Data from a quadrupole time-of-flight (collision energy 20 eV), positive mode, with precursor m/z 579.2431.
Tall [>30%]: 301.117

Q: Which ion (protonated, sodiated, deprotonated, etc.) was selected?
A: [2M+Na]+
Q: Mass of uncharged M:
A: 278.1267
Q: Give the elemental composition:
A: C14H18N2O4
